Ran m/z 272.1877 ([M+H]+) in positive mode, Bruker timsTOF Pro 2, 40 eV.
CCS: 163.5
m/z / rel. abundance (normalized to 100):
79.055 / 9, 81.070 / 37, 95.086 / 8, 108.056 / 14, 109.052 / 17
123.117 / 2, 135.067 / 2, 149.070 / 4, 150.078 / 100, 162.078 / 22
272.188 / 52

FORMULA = C15H21N5
NAME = rac-(4aR,8aR)-1-{5-methyl-[1,2,4]triazolo[1,5-a]pyrimidin-7-yl}-decahydroquinoline
SMILES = Cc1cc(N2CCCC3CCCCC32)n2ncnc2n1
